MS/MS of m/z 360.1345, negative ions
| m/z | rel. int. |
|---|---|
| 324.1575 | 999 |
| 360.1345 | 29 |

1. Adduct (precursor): [M+Cl]-
2. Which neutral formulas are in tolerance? C16H19N7O (0.0 ppm), C13H28NO6P (-1.0 ppm), C15H23N3O5 (+4.1 ppm), C15H23F4NO2 (-4.3 ppm); 17 CHNOPSFCl formulas within 5 ppm
3. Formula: C16H19N7O
4. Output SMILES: COc1cc(N2CCN(c3ncnc4cc(C)[nH]c34)CC2)ncn1
5. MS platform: Orbitrap ID-X
6. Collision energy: 15% (normalized)
